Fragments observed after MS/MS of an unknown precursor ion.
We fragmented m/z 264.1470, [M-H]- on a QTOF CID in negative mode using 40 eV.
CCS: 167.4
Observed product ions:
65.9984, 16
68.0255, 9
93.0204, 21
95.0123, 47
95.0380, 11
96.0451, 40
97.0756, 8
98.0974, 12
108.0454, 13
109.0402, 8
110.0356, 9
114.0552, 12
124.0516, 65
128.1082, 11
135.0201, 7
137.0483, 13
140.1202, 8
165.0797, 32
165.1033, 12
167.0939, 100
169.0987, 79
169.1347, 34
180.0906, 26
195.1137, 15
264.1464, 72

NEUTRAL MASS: 265.1539
PRECURSOR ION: C12H18N5O2-
FRAGMENTS: 169.0987 C8H13N2O2-, 167.0939 C7H11N4O-, 124.0516 C5H6N3O-
FORMULA: C12H19N5O2
RDBE: 6
GROUPS: amide, lactam, piperazine
NAME: 3-methyl-1-(2-methylpropyl)-4-(1H-1,2,3-triazole-4-carbonyl)piperazin-2-one
SMILES: CC(C)CN1CCN(C(=O)c2c[nH]nn2)C(C)C1=O
